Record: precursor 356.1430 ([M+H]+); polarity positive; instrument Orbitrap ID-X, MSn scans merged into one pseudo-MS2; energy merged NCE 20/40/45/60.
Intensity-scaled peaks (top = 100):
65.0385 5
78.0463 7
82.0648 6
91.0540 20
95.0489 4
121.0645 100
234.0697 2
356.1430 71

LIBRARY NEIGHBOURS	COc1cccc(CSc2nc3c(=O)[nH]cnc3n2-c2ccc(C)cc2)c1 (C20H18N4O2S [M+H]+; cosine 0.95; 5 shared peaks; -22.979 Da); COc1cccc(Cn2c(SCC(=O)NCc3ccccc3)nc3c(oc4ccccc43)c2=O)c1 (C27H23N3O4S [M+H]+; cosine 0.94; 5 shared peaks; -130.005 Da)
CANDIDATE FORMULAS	C10H23FN7O2PS (+0.5 ppm), C19H21N3O2S (+0.8 ppm), C15H24ClF2NO4 (-1.3 ppm), C18H23ClFNO3 (+1.9 ppm), C10H22ClN7O5 (-3.9 ppm); 34 CHNOPSFCl formulas within 5 ppm
FORMULA	C19H21N3O2S
PRECURSOR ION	C19H22N3O2S+
SMILES	O(C)c1cccc(CN2CCC(c3nnc(-c4ccsc4)o3)CC2)c1
